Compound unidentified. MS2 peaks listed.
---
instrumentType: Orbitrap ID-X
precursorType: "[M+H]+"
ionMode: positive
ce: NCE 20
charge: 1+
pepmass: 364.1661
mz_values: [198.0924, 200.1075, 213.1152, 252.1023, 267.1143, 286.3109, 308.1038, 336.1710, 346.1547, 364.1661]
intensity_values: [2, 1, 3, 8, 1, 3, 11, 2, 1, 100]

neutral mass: 363.1583
formula: C21H21N3O3
rdbe: 13
class: Organoheterocyclic compounds > Piperazinoazepines
groups: lactam; ketone; aniline nitrogen; benzene ring; piperazine
name: Austamide
smiles: CC1(C)C=CN2C(=O)C3=CCCN3C(=O)C2CC12Nc1ccccc1C2=O
